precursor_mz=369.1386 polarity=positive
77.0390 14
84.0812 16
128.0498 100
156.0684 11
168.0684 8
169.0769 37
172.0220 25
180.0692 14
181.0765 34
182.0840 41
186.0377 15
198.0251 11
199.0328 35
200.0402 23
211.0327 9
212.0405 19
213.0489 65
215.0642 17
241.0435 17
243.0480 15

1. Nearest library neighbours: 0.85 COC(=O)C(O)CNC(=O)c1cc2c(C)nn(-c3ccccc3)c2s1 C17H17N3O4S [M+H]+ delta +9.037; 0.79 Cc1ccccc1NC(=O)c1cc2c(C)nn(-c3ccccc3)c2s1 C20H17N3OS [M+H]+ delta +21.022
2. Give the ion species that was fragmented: [M+H]+
3. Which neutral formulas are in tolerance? C19H20N4O2S (+1.7 ppm), C18H25ClN2O2S (-3.3 ppm), C11H19ClF2N8O2 (+7.0 ppm), C17H30Cl2O2S (-8.2 ppm), C15H16N10S (+9.0 ppm); 103 CHNOPSFCl formulas within 10 ppm
4. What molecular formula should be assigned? C19H20N4O2S
5. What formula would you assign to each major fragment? 213.0489 C12H9N2S+; 200.0402 C11H8N2S+; 199.0328 C11H7N2S+
6. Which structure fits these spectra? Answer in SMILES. Cc1nn(-c2ccccc2)c2sc(C(=O)NC3CCCCNC3=O)cc12
7. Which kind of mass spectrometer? Bruker timsTOF Pro 2
8. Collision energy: 60 eV
9. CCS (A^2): 195.8
